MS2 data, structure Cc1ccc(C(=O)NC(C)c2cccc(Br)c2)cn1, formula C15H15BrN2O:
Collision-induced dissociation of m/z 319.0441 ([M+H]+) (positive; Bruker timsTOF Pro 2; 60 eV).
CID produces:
strong (>30%): 92.0500 94.0655 137.0713
medium (5-30%): 77.0388 78.0344 104.0623 110.0603 120.0446
weak (<5%): 65.0399 67.0547 103.0552 107.0492 119.0609 122.0606
